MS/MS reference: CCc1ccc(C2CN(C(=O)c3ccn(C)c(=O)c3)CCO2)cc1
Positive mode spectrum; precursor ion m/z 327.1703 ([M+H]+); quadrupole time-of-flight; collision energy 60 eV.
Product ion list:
78.0347=12.4  80.0506=58.5
91.0551=6.3  108.0452=23.5
109.0528=100.0  110.0603=40.6
123.0690=18.3  136.0398=10.1
CCS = 175.7
